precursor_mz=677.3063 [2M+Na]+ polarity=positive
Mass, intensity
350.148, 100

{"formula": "C18H21N3O3", "instrument": "Bruker timsTOF Pro 2", "collision_energy": "20 eV", "ccs": "251.2"}
